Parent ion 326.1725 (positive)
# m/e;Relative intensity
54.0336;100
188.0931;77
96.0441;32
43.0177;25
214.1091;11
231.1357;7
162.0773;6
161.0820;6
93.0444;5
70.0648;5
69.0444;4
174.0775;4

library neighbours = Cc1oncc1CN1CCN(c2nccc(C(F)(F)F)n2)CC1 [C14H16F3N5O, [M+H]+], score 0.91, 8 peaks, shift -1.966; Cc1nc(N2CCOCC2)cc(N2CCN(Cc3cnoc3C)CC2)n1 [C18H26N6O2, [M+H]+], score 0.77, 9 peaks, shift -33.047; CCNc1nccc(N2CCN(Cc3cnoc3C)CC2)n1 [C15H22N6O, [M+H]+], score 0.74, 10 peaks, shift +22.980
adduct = [M+H]+
formula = C16H19N7O
precursor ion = C16H20N7O+
smiles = C(c1cnoc1C)N1CCN(c2cc(-n3cccn3)ncn2)CC1
instrument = Orbitrap ID-X
collision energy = 60% (normalized)
